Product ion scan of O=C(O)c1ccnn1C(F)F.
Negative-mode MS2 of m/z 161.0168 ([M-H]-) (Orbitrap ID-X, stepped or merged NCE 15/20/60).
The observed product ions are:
HIGH (above 30% of base peak)	117.0265 [C4H3F2N2-]
MID (5-30%)	50.0033 [C3N-] 90.0156 161.0161 [C5H3F2N2O2-]
LOW (below 5%)	70.0093
